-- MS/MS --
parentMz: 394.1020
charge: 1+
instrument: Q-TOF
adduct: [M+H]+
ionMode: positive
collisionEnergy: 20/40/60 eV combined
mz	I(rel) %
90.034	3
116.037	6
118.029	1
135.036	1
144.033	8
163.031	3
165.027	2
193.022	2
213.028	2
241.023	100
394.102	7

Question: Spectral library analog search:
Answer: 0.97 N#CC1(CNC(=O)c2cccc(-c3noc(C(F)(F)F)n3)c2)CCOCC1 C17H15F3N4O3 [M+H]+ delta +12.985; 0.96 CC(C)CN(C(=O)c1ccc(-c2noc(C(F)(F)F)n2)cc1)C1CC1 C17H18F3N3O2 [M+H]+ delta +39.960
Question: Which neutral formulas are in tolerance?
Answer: C18H14F3N3O4 (+2.8 ppm), C20H21ClFNO2S (-4.7 ppm), C15H15N5O8 (+6.8 ppm); 164 CHNOPSFCl formulas within 10 ppm
Question: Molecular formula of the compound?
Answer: C18H14F3N3O4
Question: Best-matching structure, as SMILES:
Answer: COc1ccc(OC)c(NC(=O)c2ccc(-c3noc(C(F)(F)F)n3)cc2)c1
